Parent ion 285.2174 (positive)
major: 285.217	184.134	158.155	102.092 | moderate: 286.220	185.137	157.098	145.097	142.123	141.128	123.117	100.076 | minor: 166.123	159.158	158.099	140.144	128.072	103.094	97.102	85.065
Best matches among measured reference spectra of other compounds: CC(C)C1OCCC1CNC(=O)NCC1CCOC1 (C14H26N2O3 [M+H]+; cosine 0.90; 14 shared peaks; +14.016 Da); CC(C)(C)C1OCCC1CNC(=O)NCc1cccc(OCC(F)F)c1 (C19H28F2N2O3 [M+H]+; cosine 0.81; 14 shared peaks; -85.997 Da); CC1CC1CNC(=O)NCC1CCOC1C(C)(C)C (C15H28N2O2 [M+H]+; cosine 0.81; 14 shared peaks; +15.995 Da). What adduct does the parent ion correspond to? [M+H]+. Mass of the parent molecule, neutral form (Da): 284.2100. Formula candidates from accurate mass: C15H28N2O3 (+0.5 ppm), C8H25FN8O2 (+5.9 ppm), C13H27F3N2O (+9.1 ppm), C15H28F4 (-9.1 ppm), C11H24N8O (+9.9 ppm); 6 CHNOPSFCl formulas within 10 ppm. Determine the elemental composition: C15H28N2O3. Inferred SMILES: CC(C)(C)C1OCCC1CNC(=O)NCC1CCOC1. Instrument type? Bruker timsTOF Pro 2. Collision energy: 20 eV. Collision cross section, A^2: 169.6.
